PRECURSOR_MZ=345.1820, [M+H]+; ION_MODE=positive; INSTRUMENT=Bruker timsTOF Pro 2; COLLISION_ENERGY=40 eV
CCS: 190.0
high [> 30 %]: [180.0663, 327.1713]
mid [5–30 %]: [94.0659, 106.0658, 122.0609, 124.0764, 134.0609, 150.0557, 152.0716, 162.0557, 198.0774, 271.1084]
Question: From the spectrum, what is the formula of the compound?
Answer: C19H24N2O4
Question: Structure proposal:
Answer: c1(NC(=O)c2coc(C3CCOCC3)n2)cccc(C(C)(C)C)c1O
